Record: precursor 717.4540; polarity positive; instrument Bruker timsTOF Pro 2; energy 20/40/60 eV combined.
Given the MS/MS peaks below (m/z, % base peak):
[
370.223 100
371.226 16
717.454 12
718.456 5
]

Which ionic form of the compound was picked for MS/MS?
[2M+Na]+
Computed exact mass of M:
347.2321
Write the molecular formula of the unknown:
C18H29N5O2
Best-matching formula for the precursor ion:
C36H58N10NaO4+
Which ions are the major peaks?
370.223 C18H29N5NaO2+
